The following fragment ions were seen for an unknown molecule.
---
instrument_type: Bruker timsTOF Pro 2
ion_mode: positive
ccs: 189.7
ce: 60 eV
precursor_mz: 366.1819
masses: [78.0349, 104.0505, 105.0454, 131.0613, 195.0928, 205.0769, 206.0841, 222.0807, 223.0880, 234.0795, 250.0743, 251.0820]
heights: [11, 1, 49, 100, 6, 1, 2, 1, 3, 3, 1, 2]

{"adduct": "[M+H]+", "formula": "C21H23N3O3", "rdbe": "12", "groups": "amide; alcohol; benzene ring; pyridine; pyrrolidine; imidazole", "smiles": "CC1CN(C(=O)c2cccc(OCc3cn4ccccc4n3)c2)CC1CO"}
